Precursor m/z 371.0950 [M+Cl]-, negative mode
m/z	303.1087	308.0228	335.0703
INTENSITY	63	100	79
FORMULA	C15H20N4O3S
INSTRUMENT	Orbitrap ID-X
COLLISION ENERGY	20% (normalized)
